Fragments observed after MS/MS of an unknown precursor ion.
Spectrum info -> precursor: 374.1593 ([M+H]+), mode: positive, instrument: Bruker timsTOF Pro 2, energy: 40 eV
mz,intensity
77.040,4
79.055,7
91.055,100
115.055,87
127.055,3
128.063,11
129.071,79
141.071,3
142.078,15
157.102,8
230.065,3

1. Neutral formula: C19H18F3N5
2. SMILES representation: Cc1cc(N2CCCC2C=Cc2ccccc2)n2nc(C(F)(F)F)nc2n1
